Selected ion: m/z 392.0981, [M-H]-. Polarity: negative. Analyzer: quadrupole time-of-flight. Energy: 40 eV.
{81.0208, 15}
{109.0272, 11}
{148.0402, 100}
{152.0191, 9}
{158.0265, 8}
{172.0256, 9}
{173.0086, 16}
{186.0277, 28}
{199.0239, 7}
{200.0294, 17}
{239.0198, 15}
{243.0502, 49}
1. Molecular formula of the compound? C17H14F3N5O3
2. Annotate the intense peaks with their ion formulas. 243.0502 C9H6F3N4O-; 239.0198 C9H2F3N4O-; 199.0239 C7H2F3N4-; 148.0402 C8H6NO2-
3. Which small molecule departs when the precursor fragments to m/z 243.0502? C8H7NO2
4. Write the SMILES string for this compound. n1cc(C(=O)Nc2cc(C)ccc2O)c(C(F)(F)F)n1-c1ccc(OC)nn1
